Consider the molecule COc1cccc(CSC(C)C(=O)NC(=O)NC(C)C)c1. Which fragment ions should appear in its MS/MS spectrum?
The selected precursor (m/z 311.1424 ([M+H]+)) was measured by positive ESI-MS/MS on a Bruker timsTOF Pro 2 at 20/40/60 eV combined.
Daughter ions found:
TALL at m/z 121.066 [C8H9O+].
MEDIUM at m/z 91.055 [C7H7+]	181.069 [C10H13OS+]	147.081	209.064 [C11H13O2S+]	77.039 [C6H5+]	78.046 [C6H6+].
SHORT at m/z 226.090 [C11H16NO2S+]	106.042 [C7H6O+].
CCS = 165.4
